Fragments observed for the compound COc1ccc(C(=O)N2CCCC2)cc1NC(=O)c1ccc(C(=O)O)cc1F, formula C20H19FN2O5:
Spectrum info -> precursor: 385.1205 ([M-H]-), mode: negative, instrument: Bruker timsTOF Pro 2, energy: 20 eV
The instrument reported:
# big peaks (> 30 %)
290.106 321.124 [C19H17N2O3-] 341.130 [C19H18FN2O3-] 385.120 [C20H18FN2O5-]
# mid-size peaks (5–30 %)
224.072 [C14H10NO2-] 306.100 [C18H14N2O3-] 320.116 [C19H16N2O3-]
# small peaks (≤ 5 %)
289.098 [C18H13N2O2-]
